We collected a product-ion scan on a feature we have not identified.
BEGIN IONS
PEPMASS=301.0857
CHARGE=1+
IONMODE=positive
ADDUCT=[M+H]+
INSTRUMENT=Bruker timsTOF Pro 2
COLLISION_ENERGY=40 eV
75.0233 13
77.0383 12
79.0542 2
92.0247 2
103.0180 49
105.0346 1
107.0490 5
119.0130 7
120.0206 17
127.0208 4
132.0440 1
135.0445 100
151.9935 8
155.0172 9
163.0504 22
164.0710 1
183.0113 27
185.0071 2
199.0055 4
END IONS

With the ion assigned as [M+H]+, the free molecule has mass 301.0857 - 1.0073 = 300.0784.
59 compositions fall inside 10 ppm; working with C12H16N2O5S (+1.4 ppm; RDBE 6).
Can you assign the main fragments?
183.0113 C8H7O3S+, loss of C4H10N2O2
155.0172 C7H7O2S+, loss of C5H10N2O3
135.0445 C8H7O2+, loss of C4H10N2O3S
120.0206 C7H4O2+, loss of C5H13N2O3S
103.0180 C7H3O+, loss of C5H14N2O4S
77.0383 C6H5+, loss of C6H12N2O5S; phenyl
75.0233 C6H3+, loss of C6H14N2O5S
Substructure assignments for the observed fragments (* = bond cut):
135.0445 *c1ccc(C(=O)OC)cc1
120.0206 *OC(=O)c1ccc(*)cc1
103.0180 *C(=O)c1ccc(*)cc1
77.0383 *c1ccc(*)cc1
All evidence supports C12H16N2O5S with the connectivity O(C)C(=O)c1ccc(S(=O)(=O)NCC(=O)NCC)cc1.
